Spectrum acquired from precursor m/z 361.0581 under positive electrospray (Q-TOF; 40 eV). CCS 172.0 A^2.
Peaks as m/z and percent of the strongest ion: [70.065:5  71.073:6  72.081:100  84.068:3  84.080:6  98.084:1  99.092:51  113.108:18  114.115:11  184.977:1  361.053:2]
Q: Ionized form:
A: [M+H]+
Q: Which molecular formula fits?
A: C14H21BrN2O2S
Q: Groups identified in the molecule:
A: tertiary amine, sulfonamide, benzene ring, piperazine, aryl bromide
Q: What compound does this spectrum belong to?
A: 1-(2-bromo-4,5-dimethylbenzenesulfonyl)-4-ethylpiperazine
Q: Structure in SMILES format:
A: CCN1CCN(S(=O)(=O)c2cc(C)c(C)cc2Br)CC1
